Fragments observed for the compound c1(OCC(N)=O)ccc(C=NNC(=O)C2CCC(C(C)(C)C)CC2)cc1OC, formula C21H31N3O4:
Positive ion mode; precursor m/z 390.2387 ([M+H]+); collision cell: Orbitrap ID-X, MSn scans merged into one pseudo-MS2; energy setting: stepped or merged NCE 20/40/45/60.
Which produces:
43.0291 7 | 52.0307 23 |
57.0697 12 | 65.0385 11 |
80.0494 10 | 83.0852 10 |
92.0494 12 | 107.0365 21 |
119.0603 13 | 135.0314 31 |
147.0552 11 | 150.0548 46 |
151.0866 38 | 164.0580 15 |
167.0815 26 | 179.0815 46 |
184.1695 100 | 207.0762 17 |
224.1030 41 | 390.2386 38
